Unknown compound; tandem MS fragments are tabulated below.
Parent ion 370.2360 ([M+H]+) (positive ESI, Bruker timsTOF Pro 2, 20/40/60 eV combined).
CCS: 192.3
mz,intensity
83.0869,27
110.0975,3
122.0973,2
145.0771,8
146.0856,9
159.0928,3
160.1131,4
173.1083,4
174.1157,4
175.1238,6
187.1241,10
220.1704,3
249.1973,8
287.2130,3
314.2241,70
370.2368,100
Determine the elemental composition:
C19H27N7O
Can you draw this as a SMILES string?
C12(CNC(=O)C3(C)CCCC3)CCCC1CN(c1ccc3nnnn3n1)C2
